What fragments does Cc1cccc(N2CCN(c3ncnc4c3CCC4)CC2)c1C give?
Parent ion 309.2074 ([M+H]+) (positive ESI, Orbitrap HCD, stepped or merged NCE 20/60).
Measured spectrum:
{309.207, 100} <C19H25N4+>
{162.102, 27} <C9H12N3+>
{148.112, 2} <C10H14N+>
{135.091, 8}
{134.096, 3} <C9H12N+>
{133.088, 2} <C9H11N+>
{131.073, 2} <C9H9N+>
{121.076, 21} <C7H9N2+>
